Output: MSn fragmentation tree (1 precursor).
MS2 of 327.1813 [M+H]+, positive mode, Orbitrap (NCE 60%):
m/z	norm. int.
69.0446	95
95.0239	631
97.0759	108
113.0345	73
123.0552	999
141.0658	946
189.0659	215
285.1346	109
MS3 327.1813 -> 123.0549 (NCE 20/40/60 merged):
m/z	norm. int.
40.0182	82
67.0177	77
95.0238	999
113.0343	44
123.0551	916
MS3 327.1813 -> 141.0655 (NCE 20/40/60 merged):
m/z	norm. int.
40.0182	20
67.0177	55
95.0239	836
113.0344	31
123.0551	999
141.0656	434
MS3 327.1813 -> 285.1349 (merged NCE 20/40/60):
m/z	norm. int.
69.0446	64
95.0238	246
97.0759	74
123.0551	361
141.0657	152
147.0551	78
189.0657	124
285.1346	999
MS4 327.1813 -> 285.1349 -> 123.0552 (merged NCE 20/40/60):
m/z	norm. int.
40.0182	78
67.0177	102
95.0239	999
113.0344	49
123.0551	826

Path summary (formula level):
C18H23N4O2+ -(C12H16N2O)-> C6H7N2O+
C18H23N4O2+ -(C3H6)-> C15H17N4O2+ -(C9H10N2O)-> C6H7N2O+
FORMULA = C18H22N4O2
NAME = 1-ETHYL-N-(2-OXO-1-PROPYL-1,2,3,4-TETRAHYDROQUINOLIN-6-YL)-1H-PYRAZOLE-3-CARBOXAMIDE
SMILES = O=C(Nc1ccc2c(c1)CCC(=O)N2CCC)c1ccn(CC)n1
